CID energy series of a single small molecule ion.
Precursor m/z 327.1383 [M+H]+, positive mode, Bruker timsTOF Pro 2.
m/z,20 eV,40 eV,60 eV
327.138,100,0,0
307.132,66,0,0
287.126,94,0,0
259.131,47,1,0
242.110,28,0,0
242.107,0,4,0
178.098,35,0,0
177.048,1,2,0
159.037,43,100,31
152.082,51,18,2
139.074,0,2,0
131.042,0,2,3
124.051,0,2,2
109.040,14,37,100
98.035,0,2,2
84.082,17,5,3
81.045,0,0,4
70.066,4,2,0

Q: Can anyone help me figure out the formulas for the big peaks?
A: 307.132 C13H16FN6O2+; 287.126 C13H15N6O2+; 259.131 C12H15N6O+; 242.110 C11H14F2N3O+; 178.098 C9H12N3O+; 159.037 C6H5F2N2O+; 152.082 C7H10N3O+; 84.082 C5H10N+
Q: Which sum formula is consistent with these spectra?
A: C13H16F2N6O2
Q: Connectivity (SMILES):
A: n1c(C(=O)N2CCCCC2c2nc(=O)[nH][nH]2)cc(C)n1C(F)F
